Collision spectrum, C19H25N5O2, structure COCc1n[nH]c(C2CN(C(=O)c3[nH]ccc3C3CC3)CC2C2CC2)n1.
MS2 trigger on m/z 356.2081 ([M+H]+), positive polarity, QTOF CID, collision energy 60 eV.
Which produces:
{77.039;0.33 | 79.055;0.48 | 80.051;0.38 | 91.055;0.19 | 92.051;0.17 | 94.066;0.28 | 106.066;0.73 | 108.082;0.20 | 110.097;0.16 | 121.077;0.26 | 122.097;0.16 | 133.064;0.38 | 133.077;1.00 | 147.083;0.45 | 162.104;0.83 | 163.124;0.28}
CCS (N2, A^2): 188.2
